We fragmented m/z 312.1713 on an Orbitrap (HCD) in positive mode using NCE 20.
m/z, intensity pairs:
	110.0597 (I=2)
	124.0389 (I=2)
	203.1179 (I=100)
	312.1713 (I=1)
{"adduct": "[M+H]+", "candidate_formulas": "C11H21N9S (-0.1 ppm), C18H21N3O2 (+2.1 ppm), C8H19F2N9O2 (+3.4 ppm), C8H22FN9OS (-3.8 ppm), C15H25ClF3N (+4.1 ppm); 14 CHNOPSFCl formulas within 5 ppm", "formula": "C18H21N3O2", "smiles": "c1(C(=O)N2CCC(COc3ccnc(C)c3)CC2)ccccn1"}
